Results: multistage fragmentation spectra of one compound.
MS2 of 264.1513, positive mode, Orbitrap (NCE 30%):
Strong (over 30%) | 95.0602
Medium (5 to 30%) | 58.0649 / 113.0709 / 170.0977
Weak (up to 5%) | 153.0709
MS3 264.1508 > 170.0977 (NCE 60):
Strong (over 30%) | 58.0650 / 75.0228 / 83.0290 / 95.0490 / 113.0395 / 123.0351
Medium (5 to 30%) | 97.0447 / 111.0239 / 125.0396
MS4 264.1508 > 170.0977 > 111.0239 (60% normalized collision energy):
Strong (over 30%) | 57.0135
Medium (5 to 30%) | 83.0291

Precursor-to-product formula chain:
C14H19FN3O+ -(C5H6N2)-> C9H13FNO+ -(C3H9N)-> C6H4FO+
adduct: [M+H]+
formula: C14H18FN3O
smiles: Cc1cc(CNC(C)COc2ccc(F)cc2)n[nH]1
